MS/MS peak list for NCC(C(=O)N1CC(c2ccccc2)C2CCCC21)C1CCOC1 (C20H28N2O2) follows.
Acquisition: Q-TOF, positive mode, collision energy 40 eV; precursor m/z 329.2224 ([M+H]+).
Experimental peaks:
dominant, 30-100%: 188.144 [C13H18N+] 300.197 [C19H26NO2+]
intermediate, 5-30%: 91.055 [C7H7+] 96.082 [C6H10N+] 113.060 [C6H9O2+] 120.081 [C8H10N+] 129.070 [C10H9+] 142.087 [C7H12NO2+] 143.086 [C11H11+] 171.117 [C13H15+] 200.144 [C14H18N+] 312.196 [C20H26NO2+] 329.223 [C20H29N2O2+]
minor, 0-5%: 95.050 [C6H7O+] 112.076 [C6H10NO+] 157.102 [C12H13+] 186.129 [C13H16N+] 214.123 [C14H16NO+]
CCS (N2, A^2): 181.1
